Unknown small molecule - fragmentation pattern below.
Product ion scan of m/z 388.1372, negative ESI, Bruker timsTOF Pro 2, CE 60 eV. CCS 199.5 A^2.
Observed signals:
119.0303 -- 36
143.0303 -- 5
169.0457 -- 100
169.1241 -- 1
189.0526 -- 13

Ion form [M-H]-; neutral M computed as 388.1372 + 1.0073 = 389.1445.
Elemental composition C21H21F2NO4 (+1.6 ppm, RDBE 11), picked from 105 formulas within 10 ppm.
How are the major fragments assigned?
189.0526 C12H7F2-, loss of C9H13NO4
169.0457 C12H6F-, loss of C9H14FNO4
Fragment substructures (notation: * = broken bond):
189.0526 *c1ccc(-c2ccc(F)cc2)cc1F
With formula C21H21F2NO4, the structure that explains the spectrum is O=C(O)CCN(C(=O)c1ccc(-c2ccc(F)cc2)cc1F)C1CCOCC1.
